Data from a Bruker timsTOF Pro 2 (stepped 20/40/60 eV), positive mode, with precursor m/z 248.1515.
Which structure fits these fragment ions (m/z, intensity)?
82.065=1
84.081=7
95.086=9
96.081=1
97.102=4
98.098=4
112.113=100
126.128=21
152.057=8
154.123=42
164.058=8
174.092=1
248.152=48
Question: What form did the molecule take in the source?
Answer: [M+H]+
Question: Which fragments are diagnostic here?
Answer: 84.081 = tetrahydropyridinium (piperidine type)
Question: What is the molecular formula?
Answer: C12H17N5O
Question: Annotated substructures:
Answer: amide; nitrile; piperidine
Question: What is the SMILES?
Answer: CCC1CCCCN1C(=O)Cn1cnc(C#N)n1
